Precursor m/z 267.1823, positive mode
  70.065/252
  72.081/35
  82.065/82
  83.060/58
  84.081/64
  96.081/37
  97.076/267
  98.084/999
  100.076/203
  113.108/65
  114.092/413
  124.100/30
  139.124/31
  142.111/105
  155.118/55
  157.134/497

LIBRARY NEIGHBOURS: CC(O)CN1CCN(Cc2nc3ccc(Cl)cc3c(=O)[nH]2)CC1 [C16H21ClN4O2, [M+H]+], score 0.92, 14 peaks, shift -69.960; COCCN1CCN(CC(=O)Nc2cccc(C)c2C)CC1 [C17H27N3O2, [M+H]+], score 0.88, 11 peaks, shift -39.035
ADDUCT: [M+H]+
NEUTRAL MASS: 266.1743
FORMULA: C13H22N4O2
SMILES: CC(O)CN1CCN(Cc2noc(C3CC3)n2)CC1
NAME: 1-{4-[(5-cyclopropyl-1,2,4-oxadiazol-3-yl)methyl]piperazin-1-yl}propan-2-ol
INSTRUMENT: Bruker timsTOF Pro 2
COLLISION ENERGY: 40 eV
CCS: 167.5
